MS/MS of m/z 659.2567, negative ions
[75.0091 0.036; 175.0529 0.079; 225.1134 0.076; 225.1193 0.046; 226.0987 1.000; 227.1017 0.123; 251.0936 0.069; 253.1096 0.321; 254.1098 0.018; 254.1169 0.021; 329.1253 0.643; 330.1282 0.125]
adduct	[2M-H]-
formula	C16H18N4O4
fragments	329.1253 C16H17N4O4-, 253.1096 C14H13N4O-, 226.0987 C13H12N3O-
smiles	COCC1(C(=O)O)CCCN1C(=O)c1ccc(-n2cnnc2)cc1
instrument	Bruker timsTOF Pro 2
collision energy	40 eV
ccs	244.6
